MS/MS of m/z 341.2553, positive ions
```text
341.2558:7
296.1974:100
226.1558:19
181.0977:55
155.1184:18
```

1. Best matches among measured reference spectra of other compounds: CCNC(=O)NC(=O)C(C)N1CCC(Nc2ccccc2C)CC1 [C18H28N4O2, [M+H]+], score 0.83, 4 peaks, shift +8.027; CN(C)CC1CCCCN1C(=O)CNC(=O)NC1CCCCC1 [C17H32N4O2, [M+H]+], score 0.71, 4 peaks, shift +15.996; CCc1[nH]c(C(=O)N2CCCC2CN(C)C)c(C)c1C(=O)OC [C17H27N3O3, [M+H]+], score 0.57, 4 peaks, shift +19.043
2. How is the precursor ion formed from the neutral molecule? [M+H]+
3. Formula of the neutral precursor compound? C17H32N4O3
4. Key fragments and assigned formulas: 296.1974 C15H26N3O3+; 226.1558 C11H20N3O2+; 181.0977 C9H13N2O2+
5. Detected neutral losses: C2H7N (dimethylamine or ethylamine) to 296.1974
6. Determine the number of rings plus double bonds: 4
7. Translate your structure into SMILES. CCNC(=O)NC(=O)CN1CCC(CN2CC(C)OC(C)C2)CC1
8. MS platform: Bruker timsTOF Pro 2
9. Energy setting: 20 eV
10. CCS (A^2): 185.2
